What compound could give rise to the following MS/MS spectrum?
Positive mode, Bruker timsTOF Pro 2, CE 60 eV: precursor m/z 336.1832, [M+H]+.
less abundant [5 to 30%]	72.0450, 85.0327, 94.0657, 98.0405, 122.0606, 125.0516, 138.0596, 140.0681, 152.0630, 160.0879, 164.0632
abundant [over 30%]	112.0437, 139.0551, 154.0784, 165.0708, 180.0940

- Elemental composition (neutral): C16H22FN5O2
- Present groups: amide; lactam; aniline nitrogen; pyrimidine; aryl fluoride
- Enter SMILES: CCc1ncnc(N2CC(N3CC(C(=O)N(C)C)CC3=O)C2)c1F
